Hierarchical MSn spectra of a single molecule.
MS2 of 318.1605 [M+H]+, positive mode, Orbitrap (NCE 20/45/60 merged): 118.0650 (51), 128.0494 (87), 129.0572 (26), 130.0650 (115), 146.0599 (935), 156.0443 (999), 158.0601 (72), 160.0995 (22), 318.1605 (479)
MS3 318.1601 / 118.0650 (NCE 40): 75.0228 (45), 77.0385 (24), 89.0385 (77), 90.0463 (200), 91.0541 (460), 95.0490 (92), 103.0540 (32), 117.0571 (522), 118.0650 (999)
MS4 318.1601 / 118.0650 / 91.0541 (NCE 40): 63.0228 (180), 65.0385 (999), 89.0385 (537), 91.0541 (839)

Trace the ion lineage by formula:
C20H20N3O+, minus C12H12N2O gives C8H8N+, minus CHN gives C7H7+
Question: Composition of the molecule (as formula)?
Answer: C20H19N3O
Question: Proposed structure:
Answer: O=C(c1cncc2ccccc12)N1CCN(c2ccccc2)CC1
